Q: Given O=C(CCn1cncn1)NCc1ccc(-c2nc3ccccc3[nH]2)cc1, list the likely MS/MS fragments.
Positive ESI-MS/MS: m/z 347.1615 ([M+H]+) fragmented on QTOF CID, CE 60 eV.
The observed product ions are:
tall, >30%	207.092 [C14H11N2+]; 206.084 [C14H10N2+]
medium, 5-30%	192.069 [C13H8N2+]; 205.078 [C14H9N2+]
short, <5%	180.082; 195.093 [C13H11N2+]; 179.075; 222.104 [C14H12N3+]; 92.050; 77.040 [C6H5+]; 129.045
